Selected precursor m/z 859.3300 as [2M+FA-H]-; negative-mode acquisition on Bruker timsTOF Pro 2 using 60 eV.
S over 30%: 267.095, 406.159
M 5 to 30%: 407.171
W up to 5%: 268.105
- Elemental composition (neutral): C20H23F2N3O4
- Fragment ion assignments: 406.159 C20H22F2N3O4-; 267.095 C13H13F2N2O2-
- Structure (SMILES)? CC(C)N1C(=O)CC(NC(=O)C2CCN(C(=O)c3ccc(F)cc3F)CC2)C1=O
